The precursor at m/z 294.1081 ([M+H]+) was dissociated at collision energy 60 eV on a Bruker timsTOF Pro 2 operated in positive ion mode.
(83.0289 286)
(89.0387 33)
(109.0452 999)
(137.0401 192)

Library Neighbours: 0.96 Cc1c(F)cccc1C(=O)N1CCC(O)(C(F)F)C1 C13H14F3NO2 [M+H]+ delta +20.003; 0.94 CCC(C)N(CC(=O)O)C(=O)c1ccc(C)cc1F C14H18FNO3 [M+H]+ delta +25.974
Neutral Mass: 293.0998
Candidate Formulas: C14H16FN3OS (+3.5 ppm), C12H18F2NO3P (+5.4 ppm), C17H15N3S (+7.4 ppm), C9H16F5N3S (+7.9 ppm), C9H11N9O3 (+8.0 ppm); 35 CHNOPSFCl formulas within 10 ppm
Formula: C14H16FN3OS
Groups: amide, benzene ring, aryl fluoride
Smiles: Cc1cc(C(=O)Nc2nc(C(C)(C)C)ns2)ccc1F
